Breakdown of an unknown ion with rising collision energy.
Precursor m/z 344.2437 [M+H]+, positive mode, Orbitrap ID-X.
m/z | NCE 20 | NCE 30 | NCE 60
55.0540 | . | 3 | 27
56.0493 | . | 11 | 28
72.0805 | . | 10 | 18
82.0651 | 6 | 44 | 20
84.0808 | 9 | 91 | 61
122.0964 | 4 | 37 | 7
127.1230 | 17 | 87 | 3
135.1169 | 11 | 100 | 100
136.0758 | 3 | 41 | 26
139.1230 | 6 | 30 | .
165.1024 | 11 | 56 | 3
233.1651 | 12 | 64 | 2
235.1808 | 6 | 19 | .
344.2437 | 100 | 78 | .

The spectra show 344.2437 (C19H30N5O+) as the strongest signal at low energy, with 135.1169 (C10H15+) taking its place at high energy.
fragments	135.1169 C10H15+; 84.0808 C5H10N+; 82.0651 C5H8N+; 72.0805 C4H10N+; 56.0493 C3H6N+; 55.0540 C4H7+
formula	C19H29N5O
smiles	Cc1c(C(=O)NC23CC4CC(CC(C4)C2)C3)nnn1C1CCNCC1
